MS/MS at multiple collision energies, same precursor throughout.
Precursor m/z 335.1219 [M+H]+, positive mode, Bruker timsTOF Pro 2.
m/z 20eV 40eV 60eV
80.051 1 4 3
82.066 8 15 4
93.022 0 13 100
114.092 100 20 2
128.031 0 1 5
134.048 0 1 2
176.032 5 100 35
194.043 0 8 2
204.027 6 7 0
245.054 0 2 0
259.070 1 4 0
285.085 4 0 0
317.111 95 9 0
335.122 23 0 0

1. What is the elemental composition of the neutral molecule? C14H17F3N2O4
2. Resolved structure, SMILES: COC1CC(CO)N(C(=O)c2cccc(OCC(F)(F)F)n2)C1
